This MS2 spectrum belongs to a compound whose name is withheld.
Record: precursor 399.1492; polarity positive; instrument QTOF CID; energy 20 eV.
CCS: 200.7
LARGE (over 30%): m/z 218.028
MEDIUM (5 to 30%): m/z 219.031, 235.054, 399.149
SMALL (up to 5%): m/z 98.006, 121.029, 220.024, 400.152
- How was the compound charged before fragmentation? [M+H]+
- Give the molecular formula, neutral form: C20H22N4O3S
- What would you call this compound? N-[1-(5-methyl-1,2,4-oxadiazol-3-yl)cyclohexyl]-4-[(1,3-thiazol-4-yl)methoxy]benzamide
- Putative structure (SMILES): Cc1nc(C2(NC(=O)c3ccc(OCc4cscn4)cc3)CCCCC2)no1
